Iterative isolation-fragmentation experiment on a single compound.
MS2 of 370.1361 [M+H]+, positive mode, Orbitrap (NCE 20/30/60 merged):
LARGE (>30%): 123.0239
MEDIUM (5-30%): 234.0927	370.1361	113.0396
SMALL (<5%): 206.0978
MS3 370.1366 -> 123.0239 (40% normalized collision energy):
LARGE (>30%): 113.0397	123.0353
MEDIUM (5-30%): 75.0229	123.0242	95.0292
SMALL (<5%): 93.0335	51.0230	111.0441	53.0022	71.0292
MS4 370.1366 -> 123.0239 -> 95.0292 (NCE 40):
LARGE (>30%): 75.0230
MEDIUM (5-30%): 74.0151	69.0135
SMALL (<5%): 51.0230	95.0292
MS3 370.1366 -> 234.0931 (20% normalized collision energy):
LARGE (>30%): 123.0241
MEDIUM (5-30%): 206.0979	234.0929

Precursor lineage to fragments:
C20H18F2N3O2+ -(C13H14FN3O)-> C7H4FO+ -(CO)-> C6H4F+
Which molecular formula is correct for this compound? C20H17F2N3O2. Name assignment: (R)-ADX-47273. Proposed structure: O=C(c1ccc(F)cc1)N1CCCC(c2nc(-c3ccc(F)cc3)no2)C1.
